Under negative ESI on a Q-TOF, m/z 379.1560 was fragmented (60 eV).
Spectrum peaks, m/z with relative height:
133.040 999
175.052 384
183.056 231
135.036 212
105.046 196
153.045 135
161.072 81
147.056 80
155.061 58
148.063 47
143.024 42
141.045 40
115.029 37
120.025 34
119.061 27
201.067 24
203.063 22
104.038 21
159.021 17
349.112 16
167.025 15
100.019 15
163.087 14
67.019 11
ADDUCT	[M-H]-
PRECURSOR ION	C21H20FN4O2-
FRAGMENTS	183.056 C11H7N2O-; 175.052 C9H7N2O2-; 153.045 C10H5N2-; 135.036 C7H4FN2-; 105.046 C6H5N2-
FORMULA	C21H21FN4O2
NAME	1-(4-cyano-2-fluorophenyl)-N-(4-acetamidophenyl)-N-methylpyrrolidine-3-carboxamide
SMILES	CC(=O)Nc1ccc(N(C)C(=O)C2CCN(c3ccc(C#N)cc3F)C2)cc1
